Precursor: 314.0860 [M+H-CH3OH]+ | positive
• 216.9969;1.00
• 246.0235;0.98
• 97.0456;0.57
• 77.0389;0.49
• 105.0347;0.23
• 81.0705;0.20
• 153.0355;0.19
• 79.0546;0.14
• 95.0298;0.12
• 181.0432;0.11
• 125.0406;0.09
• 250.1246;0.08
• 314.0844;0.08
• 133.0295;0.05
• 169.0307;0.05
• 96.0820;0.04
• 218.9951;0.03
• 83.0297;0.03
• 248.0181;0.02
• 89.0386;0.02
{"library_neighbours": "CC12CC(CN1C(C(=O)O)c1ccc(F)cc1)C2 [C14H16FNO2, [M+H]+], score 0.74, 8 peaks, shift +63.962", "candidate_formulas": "C15H20FNO5S (+0.9 ppm), C8H18ClF2N9S (-3.8 ppm), C7H16F5N5O5 (-6.4 ppm); 71 CHNOPSFCl formulas within 10 ppm", "formula": "C15H20FNO5S", "smiles": "COC1CC(CCNS(=O)(=O)c2cc(C)cc(C(=O)O)c2F)C1", "instrument": "Bruker timsTOF Pro 2", "collision_energy": "20/40/60 eV combined", "ccs": "164.9"}
